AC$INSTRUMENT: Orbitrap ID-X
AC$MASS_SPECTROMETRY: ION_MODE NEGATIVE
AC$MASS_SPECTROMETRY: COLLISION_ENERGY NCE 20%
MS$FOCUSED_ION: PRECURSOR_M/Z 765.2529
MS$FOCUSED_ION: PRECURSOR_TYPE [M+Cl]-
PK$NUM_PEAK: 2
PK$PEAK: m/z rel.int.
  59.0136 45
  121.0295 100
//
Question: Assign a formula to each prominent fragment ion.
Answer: 121.0295 C7H5O2-, 59.0136 C2H3O2-
Question: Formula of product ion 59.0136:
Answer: C2H3O2-
Question: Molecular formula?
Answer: C37H46O15
Question: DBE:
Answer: 15
Question: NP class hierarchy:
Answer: Terpenoids / Diterpenoids / Jatrophane diterpenoids
Question: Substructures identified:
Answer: ester; ketone; alcohol; benzene ring
Question: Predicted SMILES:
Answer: C=C1C(OC(C)=O)C(OC(=O)c2ccccc2)C(OC(C)=O)C(C)(C)C2OC(O)(C(C)C2=O)C2(OC(C)=O)CC(C)C(OC(C)=O)C2C1OC(C)=O
Question: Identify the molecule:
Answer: Kansuinin A
